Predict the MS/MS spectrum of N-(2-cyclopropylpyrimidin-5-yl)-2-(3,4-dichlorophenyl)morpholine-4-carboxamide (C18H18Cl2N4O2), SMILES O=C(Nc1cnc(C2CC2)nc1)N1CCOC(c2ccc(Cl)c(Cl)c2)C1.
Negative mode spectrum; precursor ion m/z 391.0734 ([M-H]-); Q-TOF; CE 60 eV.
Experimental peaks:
strong (>30%): 134.0722 [C7H8N3-]
medium (5-30%): 107.0618 [C6H7N2-] 133.0643 [C9H9O-]
weak (<5%): 84.0464 [C4H6NO-] 144.9621 [C6H3Cl2-] 186.9734 [C8H5Cl2O-] 209.9901 [C10H6Cl2N-]
